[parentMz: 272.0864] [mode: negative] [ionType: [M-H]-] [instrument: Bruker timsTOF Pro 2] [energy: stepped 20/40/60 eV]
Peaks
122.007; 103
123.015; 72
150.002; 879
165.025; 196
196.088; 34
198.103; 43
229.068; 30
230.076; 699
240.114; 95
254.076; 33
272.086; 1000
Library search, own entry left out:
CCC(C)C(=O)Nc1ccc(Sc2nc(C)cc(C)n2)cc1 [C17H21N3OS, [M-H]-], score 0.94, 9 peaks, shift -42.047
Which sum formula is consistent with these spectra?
C14H15N3OS
Report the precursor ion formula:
C14H14N3OS-
What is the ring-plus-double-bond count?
9
Identify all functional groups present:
amide; benzene ring; pyrimidine
Q: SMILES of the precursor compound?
CC(=O)Nc1ccc(Sc2nc(C)cc(C)n2)cc1
